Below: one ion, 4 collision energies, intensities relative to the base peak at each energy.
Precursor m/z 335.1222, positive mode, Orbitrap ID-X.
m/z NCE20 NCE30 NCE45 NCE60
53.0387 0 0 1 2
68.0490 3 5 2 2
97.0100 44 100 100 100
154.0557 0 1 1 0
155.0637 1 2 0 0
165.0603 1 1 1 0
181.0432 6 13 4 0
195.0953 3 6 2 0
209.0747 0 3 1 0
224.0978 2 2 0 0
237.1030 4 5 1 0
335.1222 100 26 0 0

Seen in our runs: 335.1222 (C17H20FN2O2S+) tops the low-energy scan, 97.0100 (C5H5S+) tops the high-energy scan.
ADDUCT: [M+H]+
FRAGMENTS: 181.0432 C8H9N2OS+; 97.0100 C5H5S+
FORMULA: C17H19FN2O2S
SMILES: O=C(COc1ccc(F)cc1)NC1CCN(Cc2ccsc2)C1
